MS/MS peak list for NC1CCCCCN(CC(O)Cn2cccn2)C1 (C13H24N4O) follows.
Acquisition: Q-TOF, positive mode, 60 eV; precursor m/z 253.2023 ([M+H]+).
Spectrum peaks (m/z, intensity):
```text
125.071 <99>
107.060 <39>
95.060 <8>
82.053 <9>
81.045 <100>
80.049 <9>
69.044 <48>
68.048 <10>
```
